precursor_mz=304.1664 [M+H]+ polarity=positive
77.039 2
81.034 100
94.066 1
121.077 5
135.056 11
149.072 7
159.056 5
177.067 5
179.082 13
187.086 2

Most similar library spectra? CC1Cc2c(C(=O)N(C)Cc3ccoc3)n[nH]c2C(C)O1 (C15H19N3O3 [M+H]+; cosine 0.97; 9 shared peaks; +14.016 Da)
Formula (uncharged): C16H21N3O3
Which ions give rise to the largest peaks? 179.082 C9H11N2O2+, 135.056 C7H7N2O+, 81.034 C5H5O+
Functional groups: amide; furan; pyrazole
Best-matching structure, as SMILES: CCN(Cc1ccoc1)C(=O)c1n[nH]c2c1CC(C)OC2C
Instrument: Bruker timsTOF Pro 2
Energy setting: 40 eV
Collision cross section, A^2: 172.3
